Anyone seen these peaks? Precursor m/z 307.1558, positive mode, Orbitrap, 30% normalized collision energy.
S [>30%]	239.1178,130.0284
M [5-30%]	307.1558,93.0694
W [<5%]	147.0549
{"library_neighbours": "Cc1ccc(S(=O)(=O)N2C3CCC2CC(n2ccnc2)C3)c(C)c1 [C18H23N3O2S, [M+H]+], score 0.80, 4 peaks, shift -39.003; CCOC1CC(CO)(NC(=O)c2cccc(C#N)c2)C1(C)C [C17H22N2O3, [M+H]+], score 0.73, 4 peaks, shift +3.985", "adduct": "[M+H]+", "formula": "C18H18N4O", "precursor_ion": "C18H19N4O+", "fragments": "239.1178 C15H15N2O+, 147.0549 C8H7N2O+, 130.0284 C8H4NO+, 93.0694 C7H9+", "smiles": "N#Cc1cccc(C(=O)N2C3CCC2CC(n2cccn2)C3)c1"}
